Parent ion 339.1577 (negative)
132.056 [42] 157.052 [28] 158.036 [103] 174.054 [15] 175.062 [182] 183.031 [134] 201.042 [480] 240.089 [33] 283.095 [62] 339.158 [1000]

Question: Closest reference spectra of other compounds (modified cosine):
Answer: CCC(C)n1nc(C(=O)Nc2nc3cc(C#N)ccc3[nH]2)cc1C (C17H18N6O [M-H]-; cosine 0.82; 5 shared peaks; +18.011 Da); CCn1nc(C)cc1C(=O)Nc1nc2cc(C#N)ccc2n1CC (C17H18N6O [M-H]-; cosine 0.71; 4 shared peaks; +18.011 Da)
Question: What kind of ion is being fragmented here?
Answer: [M-H]-
Question: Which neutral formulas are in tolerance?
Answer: C14H29O7P (-0.3 ppm), C17H20N6O2 (+0.6 ppm), C14H21FN6O3 (-2.8 ppm), C15H30FO3PS (+3.7 ppm), C15H25N4O3P (-4.3 ppm); 45 CHNOPSFCl formulas within 10 ppm
Question: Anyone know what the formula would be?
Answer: C17H20N6O2
Question: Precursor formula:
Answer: C17H19N6O2-
Question: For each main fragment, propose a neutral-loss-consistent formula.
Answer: 201.042 C9H5N4O2-; 183.031 C9H3N4O-; 175.062 C8H7N4O-
Question: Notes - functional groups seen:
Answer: amide; benzene ring; imidazole; pyrazole
Question: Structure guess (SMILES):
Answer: c1(C(=O)Nc2nc3cc(C(N)=O)ccc3[nH]2)cc(C)n(C(C)CC)n1
Question: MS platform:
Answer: Bruker timsTOF Pro 2
Question: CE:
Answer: stepped 20/40/60 eV
Question: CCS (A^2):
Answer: 196.6
